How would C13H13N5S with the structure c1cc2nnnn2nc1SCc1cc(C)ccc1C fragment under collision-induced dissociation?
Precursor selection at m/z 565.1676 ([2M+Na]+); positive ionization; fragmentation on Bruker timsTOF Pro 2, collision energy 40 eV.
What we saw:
mz,intensity,formula
118.980,18,
151.059,4,C9H11S+
294.079,100,C13H13N5NaS+
